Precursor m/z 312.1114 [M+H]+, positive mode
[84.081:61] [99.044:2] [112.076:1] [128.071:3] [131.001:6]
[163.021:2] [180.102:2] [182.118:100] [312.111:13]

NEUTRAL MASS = 311.1037
FORMULA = C14H18ClN3O3
PRECURSOR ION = C14H19ClN3O3+
FRAGMENTS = 182.118 C10H16NO2+; 131.001 C4H4ClN2O+; 128.071 C6H10NO2+; 84.081 C5H10N+
SMILES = O=C(C1CCCO1)N1CCC(Oc2ncc(Cl)cn2)CC1
INSTRUMENT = Orbitrap ID-X
COLLISION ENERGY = NCE 20
